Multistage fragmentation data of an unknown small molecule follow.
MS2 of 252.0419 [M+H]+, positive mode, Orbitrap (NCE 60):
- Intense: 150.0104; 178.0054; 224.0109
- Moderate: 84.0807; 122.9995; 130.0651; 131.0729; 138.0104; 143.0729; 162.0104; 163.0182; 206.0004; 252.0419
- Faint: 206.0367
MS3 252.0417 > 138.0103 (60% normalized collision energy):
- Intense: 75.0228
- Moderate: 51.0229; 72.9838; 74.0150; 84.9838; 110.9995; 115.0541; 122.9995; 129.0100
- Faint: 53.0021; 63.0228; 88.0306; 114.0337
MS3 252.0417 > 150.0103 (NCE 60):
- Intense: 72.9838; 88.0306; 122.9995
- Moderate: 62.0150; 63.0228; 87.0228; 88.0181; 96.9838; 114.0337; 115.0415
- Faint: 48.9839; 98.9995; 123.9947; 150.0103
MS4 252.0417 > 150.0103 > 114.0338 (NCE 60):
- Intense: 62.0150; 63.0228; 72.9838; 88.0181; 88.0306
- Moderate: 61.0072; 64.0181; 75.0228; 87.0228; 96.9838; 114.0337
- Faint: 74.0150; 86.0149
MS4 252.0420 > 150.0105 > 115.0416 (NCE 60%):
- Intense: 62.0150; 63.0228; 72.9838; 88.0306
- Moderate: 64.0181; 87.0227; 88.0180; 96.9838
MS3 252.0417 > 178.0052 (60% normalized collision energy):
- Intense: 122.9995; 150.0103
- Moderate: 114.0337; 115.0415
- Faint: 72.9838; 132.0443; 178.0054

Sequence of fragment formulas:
C12H11ClNO3+ -(C4H6O3)-> C8H5ClN+ -(ClH)-> C8H4N+
C12H11ClNO3+ -(C4H6O3)-> C8H5ClN+ -(Cl)-> C8H5N+
C12H11ClNO3+ -(C3H6O2)-> C9H5ClNO+
Formula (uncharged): C12H10ClNO3
What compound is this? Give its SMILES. c1cc(Cl)cc2c(=O)c(C(=O)O)cn(CC)c12
